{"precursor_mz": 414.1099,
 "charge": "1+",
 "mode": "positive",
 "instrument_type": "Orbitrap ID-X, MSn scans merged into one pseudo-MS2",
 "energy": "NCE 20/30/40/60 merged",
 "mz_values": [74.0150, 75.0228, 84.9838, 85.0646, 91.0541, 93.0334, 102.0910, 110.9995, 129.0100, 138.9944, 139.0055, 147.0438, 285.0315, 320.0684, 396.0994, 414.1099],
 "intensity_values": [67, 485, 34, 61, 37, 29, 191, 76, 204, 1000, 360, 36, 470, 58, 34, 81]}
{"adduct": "[M+H]+", "formula": "C22H20ClNO5", "groups": "lactam; ketone; phenol; benzene ring; aryl chloride", "smiles": "O=C1C(=O)N(CC2CCCO2)C(c2ccc(O)cc2)C1=C(O)c1ccc(Cl)cc1"}
